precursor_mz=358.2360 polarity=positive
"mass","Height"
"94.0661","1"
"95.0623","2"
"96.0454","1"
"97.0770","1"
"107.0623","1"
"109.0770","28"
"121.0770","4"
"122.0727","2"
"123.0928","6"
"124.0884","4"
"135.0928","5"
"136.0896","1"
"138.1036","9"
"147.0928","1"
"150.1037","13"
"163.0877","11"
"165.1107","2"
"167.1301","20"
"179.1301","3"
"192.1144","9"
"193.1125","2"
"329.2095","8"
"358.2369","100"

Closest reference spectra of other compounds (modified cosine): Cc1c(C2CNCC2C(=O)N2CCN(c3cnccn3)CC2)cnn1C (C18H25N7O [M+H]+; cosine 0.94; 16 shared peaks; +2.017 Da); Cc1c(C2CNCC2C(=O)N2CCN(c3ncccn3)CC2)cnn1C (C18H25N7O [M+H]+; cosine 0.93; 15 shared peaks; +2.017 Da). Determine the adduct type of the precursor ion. [M+H]+. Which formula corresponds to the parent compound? C18H27N7O. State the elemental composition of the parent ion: C18H28N7O+. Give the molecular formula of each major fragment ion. 167.1301 C8H15N4+, 150.1037 C8H12N3+, 109.0770 C6H9N2+. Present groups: amide, secondary amine, piperazine, pyrrolidine, pyrazole. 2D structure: Cc1c(C2CNCC2C(=O)N2CCN(c3cnn(C)c3)CC2)cnn1C. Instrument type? Bruker timsTOF Pro 2. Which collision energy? stepped 20/40/60 eV. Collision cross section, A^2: 197.5.
